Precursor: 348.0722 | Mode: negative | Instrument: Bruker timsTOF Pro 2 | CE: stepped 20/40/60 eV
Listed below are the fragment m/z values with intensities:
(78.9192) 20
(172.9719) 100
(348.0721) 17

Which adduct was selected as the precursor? [M-H]-. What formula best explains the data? C16H20BrN3O. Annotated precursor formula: C16H19BrN3O-. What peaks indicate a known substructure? 78.9192 = bromide. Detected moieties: amide, benzene ring, pyrazole, aryl bromide. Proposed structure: Cc1ccc(NC(=O)CC(C)n2nc(C)c(Br)c2C)cc1. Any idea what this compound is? 3-(4-bromo-3,5-dimethyl-1H-pyrazol-1-yl)-N-(4-methylphenyl)butanamide.
